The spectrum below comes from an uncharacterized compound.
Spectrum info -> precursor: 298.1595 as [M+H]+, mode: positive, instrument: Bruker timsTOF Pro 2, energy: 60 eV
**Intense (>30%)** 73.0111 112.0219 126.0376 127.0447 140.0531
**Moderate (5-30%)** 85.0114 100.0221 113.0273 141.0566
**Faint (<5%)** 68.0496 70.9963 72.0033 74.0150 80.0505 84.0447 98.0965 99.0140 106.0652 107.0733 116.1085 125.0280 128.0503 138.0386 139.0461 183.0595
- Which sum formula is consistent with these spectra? C14H23N3O2S
- Inferred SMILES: Cc1cnc(C(C)CNC(=O)N2CC(C)OC(C)C2)s1
- What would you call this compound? 2,6-dimethyl-N-[2-(5-methyl-1,3-thiazol-2-yl)propyl]morpholine-4-carboxamide
